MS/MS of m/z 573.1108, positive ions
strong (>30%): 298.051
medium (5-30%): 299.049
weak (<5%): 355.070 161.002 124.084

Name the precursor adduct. [2M+Na]+
Write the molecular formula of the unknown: C14H13NO3S
Annotated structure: O=C(O)C1CCN(C(=O)c2cc3ccccc3s2)C1
Instrument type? Bruker timsTOF Pro 2
CE: stepped 20/40/60 eV
CCS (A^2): 225.1
